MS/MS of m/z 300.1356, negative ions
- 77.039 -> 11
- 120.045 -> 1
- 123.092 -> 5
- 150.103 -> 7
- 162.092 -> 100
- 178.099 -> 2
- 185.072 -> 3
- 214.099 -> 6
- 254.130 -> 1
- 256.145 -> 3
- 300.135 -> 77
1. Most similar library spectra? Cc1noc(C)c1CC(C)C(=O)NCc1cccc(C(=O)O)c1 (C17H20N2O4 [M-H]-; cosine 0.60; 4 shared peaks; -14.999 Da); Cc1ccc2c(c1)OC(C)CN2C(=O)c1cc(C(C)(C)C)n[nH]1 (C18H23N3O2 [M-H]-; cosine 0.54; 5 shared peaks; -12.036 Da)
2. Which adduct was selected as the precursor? [M-H]-
3. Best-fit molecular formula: C16H19N3O3
4. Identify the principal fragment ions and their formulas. 214.099 C12H12N3O-; 162.092 C10H12NO-; 150.103 C8H12N3-; 123.092 C7H11N2-; 77.039 C6H5-
5. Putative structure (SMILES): CC(C)N(Cc1cnn(C)c1)C(=O)c1cccc(C(=O)O)c1
6. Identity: 3-{[(1-methyl-1H-pyrazol-4-yl)methyl](propan-2-yl)carbamoyl}benzoic acid
7. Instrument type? Bruker timsTOF Pro 2
8. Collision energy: stepped 20/40/60 eV
9. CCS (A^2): 184.2
